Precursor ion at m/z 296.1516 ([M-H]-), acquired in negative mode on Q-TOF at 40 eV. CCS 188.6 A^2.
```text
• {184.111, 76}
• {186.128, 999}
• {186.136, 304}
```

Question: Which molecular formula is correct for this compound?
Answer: C16H19N5O
Question: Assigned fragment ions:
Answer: 186.128 C13H16N-; 184.111 C13H14N-
Question: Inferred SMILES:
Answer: CC12CCCCC1N(C(=O)Cn1cnnn1)c1ccccc12
